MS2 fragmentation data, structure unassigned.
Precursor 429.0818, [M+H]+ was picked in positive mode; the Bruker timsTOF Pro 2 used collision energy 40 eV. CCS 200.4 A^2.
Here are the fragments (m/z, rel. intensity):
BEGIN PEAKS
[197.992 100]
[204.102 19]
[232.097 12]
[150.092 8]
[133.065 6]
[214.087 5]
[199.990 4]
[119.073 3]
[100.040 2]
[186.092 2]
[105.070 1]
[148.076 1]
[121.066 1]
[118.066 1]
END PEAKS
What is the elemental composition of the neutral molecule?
C21H21BrN2O3
Putative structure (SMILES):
c1cc(N2CC(C(=O)N3CCc4ccc(O)cc4C3)CC2=O)cc(C)c1Br
